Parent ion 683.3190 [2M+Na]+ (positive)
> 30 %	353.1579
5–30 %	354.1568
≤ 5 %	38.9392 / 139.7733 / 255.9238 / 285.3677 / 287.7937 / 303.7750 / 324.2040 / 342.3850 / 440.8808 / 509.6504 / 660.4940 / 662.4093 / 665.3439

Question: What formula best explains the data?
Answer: C15H21F3N4O
Question: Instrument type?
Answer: Bruker timsTOF Pro 2
Question: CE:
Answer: 40 eV
Question: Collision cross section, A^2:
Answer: 240.2
